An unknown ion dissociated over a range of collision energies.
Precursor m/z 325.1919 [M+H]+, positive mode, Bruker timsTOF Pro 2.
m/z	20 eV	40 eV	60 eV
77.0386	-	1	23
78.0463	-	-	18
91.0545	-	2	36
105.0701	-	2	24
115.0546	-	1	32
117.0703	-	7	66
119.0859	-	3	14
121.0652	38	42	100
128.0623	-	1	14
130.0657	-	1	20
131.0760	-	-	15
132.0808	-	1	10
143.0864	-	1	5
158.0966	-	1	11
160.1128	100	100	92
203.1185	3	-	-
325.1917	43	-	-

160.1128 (C11H14N+) is most intense at low collision energy but is overtaken by 121.0652 (C8H9O+) at high collision energy.
fragments	160.1128 C11H14N+; 158.0966 C11H12N+; 130.0657 C9H8N+; 128.0623 C10H8+; 121.0652 C8H9O+; 119.0859 C9H11+; 117.0703 C9H9+; 115.0546 C9H7+
formula	C20H24N2O2
smiles	COc1ccc(CNC(=O)C(C)N2CCc3ccccc3C2)cc1
